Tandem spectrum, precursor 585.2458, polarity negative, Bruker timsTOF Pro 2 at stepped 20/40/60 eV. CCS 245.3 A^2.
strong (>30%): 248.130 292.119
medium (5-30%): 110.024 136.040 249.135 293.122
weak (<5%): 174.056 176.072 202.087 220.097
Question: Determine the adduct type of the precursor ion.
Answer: [2M-H]-
Question: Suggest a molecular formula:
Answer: C15H19NO5
Question: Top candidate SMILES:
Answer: CCOC1CC(NC(=O)c2ccc(C(=O)O)o2)C12CCC2
